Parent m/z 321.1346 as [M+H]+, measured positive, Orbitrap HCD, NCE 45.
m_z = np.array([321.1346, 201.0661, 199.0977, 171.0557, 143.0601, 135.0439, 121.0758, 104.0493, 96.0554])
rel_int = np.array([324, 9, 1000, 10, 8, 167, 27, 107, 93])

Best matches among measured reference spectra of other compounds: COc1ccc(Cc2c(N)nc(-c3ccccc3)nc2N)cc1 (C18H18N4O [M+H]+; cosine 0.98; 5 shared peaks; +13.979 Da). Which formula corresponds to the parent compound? C18H16N4O2. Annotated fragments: 199.0977 C11H11N4+, 135.0439 C8H7O2+. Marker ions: 135.0439 = methylenedioxybenzyl or methoxybenzoyl. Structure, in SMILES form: c1(Cc2ccc3c(c2)OCO3)c(N)nc(-c2ccccc2)nc1N.
